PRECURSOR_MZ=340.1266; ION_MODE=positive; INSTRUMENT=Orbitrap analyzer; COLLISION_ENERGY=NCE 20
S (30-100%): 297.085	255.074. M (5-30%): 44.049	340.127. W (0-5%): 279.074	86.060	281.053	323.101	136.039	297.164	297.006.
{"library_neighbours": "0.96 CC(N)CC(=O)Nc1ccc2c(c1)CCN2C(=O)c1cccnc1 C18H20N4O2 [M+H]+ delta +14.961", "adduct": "[M+H]+", "formula": "C16H16F3N3O2", "groups": "amide; primary amine; benzene ring; pyridine; trifluoromethyl", "smiles": "CC(N)CC(=O)Nc1ccc(Oc2ccc(C(F)(F)F)cc2)nc1"}
